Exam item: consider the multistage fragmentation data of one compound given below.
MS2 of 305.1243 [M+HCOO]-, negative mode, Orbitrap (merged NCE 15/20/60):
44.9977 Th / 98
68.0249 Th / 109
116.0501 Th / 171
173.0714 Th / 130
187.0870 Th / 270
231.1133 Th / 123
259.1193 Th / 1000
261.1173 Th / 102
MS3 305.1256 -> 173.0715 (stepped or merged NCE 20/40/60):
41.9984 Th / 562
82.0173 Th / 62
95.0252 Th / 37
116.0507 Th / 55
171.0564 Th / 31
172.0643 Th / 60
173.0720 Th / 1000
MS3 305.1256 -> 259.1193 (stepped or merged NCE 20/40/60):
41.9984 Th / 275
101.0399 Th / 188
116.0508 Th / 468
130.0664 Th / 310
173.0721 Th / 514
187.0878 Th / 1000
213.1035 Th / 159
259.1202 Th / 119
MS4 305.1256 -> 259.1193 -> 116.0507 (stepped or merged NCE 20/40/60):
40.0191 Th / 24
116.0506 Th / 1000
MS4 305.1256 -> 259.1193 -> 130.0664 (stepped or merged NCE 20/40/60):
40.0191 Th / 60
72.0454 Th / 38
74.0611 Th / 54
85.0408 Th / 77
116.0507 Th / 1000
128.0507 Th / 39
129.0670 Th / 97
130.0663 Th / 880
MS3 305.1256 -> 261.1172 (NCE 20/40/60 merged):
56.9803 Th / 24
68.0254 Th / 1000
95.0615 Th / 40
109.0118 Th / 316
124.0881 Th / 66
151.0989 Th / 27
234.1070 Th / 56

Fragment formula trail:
C14H17N4O4- -(CH2O2)-> C13H15N4O2-
Formula	C13H16N4O2
Smiles	CC(O)CNC(=O)Cn1cc(-c2ccccc2)nn1
